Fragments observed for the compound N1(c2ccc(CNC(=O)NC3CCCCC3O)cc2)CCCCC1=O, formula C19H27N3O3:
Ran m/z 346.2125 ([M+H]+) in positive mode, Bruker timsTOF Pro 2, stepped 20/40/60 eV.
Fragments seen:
[81.0699, 7] | [82.0654, 12] | [98.0967, 17] | [107.0494, 16] | [116.1075, 26] | [188.1078, 100] | [205.1344, 6] | [231.1133, 10]
CCS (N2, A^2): 178.6
